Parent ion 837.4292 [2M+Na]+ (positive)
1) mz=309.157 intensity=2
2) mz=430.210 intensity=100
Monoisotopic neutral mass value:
407.2209
What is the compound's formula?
C24H29N3O3
Q: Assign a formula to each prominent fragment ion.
430.210 C24H29N3NaO3+
Report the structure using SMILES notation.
O=C(CC(NC(=O)c1ccccc1)c1ccccc1)NCC(=O)NC1CCCCC1
Instrument:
Bruker timsTOF Pro 2
Which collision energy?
60 eV
Collision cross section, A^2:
288.6
